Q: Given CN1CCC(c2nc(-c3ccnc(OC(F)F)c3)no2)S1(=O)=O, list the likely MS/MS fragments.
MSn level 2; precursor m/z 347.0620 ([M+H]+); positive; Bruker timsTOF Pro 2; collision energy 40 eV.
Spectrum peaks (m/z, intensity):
172.0512 100
190.0621 31
192.0564 3 C9H7FN3O+
240.0590 7 C10H8F2N3O2+
279.0553 25
297.0659 6 C11H13N4O4S+
Collision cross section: 178.5
